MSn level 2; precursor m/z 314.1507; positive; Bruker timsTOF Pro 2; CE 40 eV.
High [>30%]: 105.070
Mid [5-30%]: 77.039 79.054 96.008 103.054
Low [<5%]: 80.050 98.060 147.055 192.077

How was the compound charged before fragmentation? [M+H]+
Best-fit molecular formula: C17H19N3O3
Give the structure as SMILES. O=C(NCC1CC(=O)N(CCc2ccccc2)C1)c1ccon1
